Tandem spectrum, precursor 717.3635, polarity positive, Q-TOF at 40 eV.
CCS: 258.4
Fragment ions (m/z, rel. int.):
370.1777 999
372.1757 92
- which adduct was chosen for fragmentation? [2M+Na]+
- What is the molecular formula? C15H29N3O4S
